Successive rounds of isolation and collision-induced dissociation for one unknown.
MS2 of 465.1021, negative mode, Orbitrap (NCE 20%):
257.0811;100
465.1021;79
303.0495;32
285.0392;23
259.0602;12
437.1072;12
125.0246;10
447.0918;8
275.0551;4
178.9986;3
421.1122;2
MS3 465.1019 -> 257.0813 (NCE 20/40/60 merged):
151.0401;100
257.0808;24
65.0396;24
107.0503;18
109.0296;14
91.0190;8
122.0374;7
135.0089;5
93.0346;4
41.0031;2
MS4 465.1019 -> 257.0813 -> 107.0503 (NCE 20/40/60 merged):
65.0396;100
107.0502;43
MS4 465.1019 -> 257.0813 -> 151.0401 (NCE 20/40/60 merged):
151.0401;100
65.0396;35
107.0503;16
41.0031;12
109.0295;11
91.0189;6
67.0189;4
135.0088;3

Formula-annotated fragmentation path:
C21H21O12- -(C6H8O8)-> C15H13O4- -(C8H6O3)-> C7H7O-
C21H21O12- -(C6H8O8)-> C15H13O4- -(C7H6O)-> C8H7O3-
What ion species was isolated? [M-H]-. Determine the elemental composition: C21H22O12. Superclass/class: Flavonoid glycosides. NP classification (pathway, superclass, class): Shikimates and Phenylpropanoids; Flavonoids; Dihydroflavonols. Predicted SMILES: Oc1ccc(C2Oc3cc(O)cc(O)c3C(=O)C2O)cc1OC1OC(CO)C(O)C(O)C1O.
